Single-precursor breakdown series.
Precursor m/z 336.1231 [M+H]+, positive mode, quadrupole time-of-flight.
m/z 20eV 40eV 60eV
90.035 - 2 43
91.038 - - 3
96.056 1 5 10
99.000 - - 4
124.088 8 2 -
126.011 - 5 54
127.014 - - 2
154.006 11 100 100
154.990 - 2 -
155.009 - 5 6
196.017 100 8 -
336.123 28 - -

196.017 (C9H7ClNO2+) is most intense at low collision energy but is overtaken by 154.006 (C7H5ClNO+) at high collision energy.
Q: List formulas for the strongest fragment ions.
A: 196.017 C9H7ClNO2+, 154.006 C7H5ClNO+, 126.011 C6H5ClN+, 90.035 C6H4N+
Q: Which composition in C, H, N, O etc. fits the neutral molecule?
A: C15H18ClN5O2
Q: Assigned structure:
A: CCn1ncnc1C(C)NC(=O)c1ccc(NC(C)=O)c(Cl)c1
